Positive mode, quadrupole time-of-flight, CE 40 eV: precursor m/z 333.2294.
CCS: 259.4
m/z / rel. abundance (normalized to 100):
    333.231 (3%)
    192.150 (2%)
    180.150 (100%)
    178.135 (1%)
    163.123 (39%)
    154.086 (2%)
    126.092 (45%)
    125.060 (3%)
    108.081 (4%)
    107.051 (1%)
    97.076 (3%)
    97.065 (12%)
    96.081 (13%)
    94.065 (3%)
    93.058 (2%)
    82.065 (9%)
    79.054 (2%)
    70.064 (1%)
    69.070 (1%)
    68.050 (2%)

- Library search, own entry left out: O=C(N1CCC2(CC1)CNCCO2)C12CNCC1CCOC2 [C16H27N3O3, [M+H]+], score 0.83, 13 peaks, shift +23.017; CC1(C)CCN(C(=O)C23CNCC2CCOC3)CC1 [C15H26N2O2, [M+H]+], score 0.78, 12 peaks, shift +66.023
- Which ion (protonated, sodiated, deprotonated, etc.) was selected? [M+H]+
- Proposed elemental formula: C18H28N4O2
- Assign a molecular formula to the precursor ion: C18H29N4O2+
- Fragment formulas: 180.150 C10H18N3+, 163.123 C10H15N2+, 126.092 C7H12NO+, 108.081 C7H10N+, 97.065 C6H9O+, 96.081 C6H10N+, 82.065 C5H8N+
- SMILES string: C1OCCC2(C(=O)N3CCC(Cc4nccn4C)CC3)CNCC12
